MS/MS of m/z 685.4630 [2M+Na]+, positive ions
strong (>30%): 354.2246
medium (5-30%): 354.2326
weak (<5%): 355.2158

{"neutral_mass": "331.2372", "formula": "C18H29N5O", "instrument": "Bruker timsTOF Pro 2", "collision_energy": "40 eV", "ccs": "268.4"}
